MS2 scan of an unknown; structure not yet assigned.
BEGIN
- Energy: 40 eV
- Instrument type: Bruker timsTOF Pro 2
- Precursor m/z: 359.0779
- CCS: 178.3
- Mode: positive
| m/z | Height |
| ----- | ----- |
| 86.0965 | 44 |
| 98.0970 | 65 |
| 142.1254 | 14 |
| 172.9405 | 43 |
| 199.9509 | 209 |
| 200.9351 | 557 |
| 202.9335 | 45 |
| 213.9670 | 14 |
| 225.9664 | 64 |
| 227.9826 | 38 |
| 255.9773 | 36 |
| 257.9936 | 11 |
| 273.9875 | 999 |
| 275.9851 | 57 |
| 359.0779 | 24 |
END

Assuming [M+H]+, subtracting the adduct gives 359.0779 - 1.0073 = 358.0706 Da for the neutral.
Elemental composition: C15H20BrFN2O2, +3.9 ppm, RDBE 6.
Breaking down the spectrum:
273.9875 C10H10BrFNO2+, loss of piperidine (C5H11N)
225.9664 C9H6BrFN+, loss of C6H15NO2
200.9351 C7H3BrFO+, loss of C8H18N2O
199.9509 C7H4BrFN+, loss of C8H17NO2
98.0970 C6H12N+, loss of C9H9BrFNO2
The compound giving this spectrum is 3-bromo-5-fluoro-N-[1-hydroxy-3-(piperidin-1-yl)propan-2-yl]benzamide, C15H20BrFN2O2, SMILES O=C(NC(CO)CN1CCCCC1)c1cc(F)cc(Br)c1.
